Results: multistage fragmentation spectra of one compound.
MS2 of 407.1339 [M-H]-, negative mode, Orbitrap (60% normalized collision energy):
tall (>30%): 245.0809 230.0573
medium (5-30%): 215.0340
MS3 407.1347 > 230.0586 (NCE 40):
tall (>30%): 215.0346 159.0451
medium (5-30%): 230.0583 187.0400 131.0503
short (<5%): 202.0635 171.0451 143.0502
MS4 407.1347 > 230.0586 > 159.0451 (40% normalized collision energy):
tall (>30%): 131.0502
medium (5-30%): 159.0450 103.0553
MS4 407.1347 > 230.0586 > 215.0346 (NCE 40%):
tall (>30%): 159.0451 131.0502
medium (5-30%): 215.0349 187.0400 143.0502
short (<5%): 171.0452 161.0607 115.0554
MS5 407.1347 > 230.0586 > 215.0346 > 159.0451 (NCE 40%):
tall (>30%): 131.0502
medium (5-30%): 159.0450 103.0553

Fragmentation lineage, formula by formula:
C20H23O9- -(C7H13O5)-> C13H10O4- -(CH3)-> C12H7O4- -(C2O2)-> C10H7O2-
FORMULA: C20H24O9
NP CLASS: Polyketides; Naphthalenes
NAME: Torachrysone 8-O-Glucoside
SMILES: C1(O)C(Oc2cc(OC)cc3cc(C)c(C(C)=O)c(O)c23)OC(CO)C(O)C1O
